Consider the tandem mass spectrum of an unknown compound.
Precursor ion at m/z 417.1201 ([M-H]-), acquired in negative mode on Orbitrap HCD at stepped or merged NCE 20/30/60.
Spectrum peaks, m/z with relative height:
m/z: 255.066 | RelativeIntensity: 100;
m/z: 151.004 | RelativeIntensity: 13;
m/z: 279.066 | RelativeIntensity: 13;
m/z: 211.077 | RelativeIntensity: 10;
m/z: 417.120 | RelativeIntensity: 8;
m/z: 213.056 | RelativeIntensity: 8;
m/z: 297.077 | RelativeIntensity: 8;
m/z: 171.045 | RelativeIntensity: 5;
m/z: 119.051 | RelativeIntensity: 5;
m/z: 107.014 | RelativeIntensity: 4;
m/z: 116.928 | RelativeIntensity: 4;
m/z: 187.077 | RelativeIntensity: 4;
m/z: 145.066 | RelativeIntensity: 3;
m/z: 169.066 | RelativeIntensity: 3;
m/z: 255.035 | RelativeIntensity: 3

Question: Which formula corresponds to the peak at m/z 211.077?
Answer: C14H11O2-
Question: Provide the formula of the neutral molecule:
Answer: C21H22O9
Question: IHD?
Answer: 11
Question: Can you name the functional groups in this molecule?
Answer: ketone, phenol, alcohol, glycoside, benzene ring
Question: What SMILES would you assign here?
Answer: O=C1CC(c2ccccc2)Oc2cc(OC3OC(CO)C(O)C(O)C3O)cc(O)c21
Question: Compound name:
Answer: Pinocembrin-7-O-D-glucoside
Question: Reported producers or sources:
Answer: Viscum articulatum, Viscum coloratum
